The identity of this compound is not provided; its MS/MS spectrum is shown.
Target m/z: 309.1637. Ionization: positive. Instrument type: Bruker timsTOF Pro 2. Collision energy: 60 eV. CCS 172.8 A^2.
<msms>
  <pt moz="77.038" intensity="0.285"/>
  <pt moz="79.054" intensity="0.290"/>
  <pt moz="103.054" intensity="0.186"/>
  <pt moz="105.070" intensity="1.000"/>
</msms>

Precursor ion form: [M+H]+
Elemental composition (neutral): C16H24N2O2S
Known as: N-tert-butyl-2-(2-{[(4-methylphenyl)methyl]sulfanyl}acetamido)acetamide
Tentative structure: Cc1ccc(CSCC(=O)NCC(=O)NC(C)(C)C)cc1
